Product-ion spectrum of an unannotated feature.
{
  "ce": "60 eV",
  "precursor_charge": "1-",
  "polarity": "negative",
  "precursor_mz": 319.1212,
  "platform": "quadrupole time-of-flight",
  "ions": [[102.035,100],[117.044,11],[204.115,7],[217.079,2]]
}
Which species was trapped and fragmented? [M-H]-
Anyone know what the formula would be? C18H16N4O2
Deduced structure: N#Cc1ccc(C(=O)Nc2ccccc2CN2CCNC2=O)cc1
What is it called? 4-cyano-N-{2-[(2-oxoimidazolidin-1-yl)methyl]phenyl}benzamide
